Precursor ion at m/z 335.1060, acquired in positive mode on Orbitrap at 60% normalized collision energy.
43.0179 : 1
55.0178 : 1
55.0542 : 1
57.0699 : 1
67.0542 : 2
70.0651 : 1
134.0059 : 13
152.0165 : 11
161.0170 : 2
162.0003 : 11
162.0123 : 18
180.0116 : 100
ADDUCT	[M+H]+
NEUTRAL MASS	334.0987
FORMULA	C16H18N2O4S
GROUPS	carboxylic acid; amide; benzene ring; thiazole
SMILES	O=C(O)CCN(C(=O)c1cccc2scnc12)C1CCOCC1
